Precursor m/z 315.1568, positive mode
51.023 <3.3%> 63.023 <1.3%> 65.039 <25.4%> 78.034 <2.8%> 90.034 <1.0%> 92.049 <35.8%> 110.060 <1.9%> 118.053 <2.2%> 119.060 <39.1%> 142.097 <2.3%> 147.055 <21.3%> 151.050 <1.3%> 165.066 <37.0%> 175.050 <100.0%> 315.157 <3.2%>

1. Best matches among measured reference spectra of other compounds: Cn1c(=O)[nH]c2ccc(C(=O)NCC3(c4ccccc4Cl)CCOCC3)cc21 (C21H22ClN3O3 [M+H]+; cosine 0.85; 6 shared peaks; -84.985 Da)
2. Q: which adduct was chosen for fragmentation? [M+H]+
3. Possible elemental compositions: C13H27ClO6 (-0.3 ppm), C15H18N6O2 (+1.3 ppm), C9H24Cl2N8 (-1.8 ppm); 19 CHNOPSFCl formulas within 5 ppm
4. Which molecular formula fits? C15H18N6O2
5. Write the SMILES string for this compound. CC(C)c1n[nH]c(CNC(=O)c2ccc3[nH]c(=O)n(C)c3c2)n1
6. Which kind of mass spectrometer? Orbitrap ID-X, MSn scans merged into one pseudo-MS2
7. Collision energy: merged NCE 20/30/40/60
